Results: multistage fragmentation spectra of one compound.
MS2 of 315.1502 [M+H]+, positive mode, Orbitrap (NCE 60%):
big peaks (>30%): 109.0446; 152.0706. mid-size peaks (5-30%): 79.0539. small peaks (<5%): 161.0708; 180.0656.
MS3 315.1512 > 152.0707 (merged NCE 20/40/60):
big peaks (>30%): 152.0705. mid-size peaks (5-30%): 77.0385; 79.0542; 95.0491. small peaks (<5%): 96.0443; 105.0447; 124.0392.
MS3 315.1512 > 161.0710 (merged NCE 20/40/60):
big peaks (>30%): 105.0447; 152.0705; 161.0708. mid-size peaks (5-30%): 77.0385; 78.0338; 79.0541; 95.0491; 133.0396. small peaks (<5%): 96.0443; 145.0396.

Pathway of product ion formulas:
C18H20FN2O2+ -(C9H11FO)-> C9H9N2O+
What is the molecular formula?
C18H19FN2O2
Best-matching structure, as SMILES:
CC(Cc1ccccc1F)NC(=O)c1cc2c(cn1)OCCC2
